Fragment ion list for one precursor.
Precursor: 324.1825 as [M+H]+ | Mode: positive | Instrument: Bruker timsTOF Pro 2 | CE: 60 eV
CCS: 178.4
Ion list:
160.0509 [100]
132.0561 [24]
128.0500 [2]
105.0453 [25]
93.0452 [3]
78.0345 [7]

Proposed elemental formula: C18H21N5O
Structure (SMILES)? c1cn2ncc(C(=O)Nc3ccccc3CCN(C)C)c2nc1C
